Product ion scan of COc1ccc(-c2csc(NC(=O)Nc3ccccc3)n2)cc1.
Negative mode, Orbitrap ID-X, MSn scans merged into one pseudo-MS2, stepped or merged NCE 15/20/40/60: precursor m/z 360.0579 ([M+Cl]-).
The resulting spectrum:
above 30% of base peak: m/z 205.0434,324.0802
5-30%: m/z 67.0300,190.0203,118.0299,92.0505,71.9912,144.0566,57.9756
below 5%: m/z 117.0458,147.9987
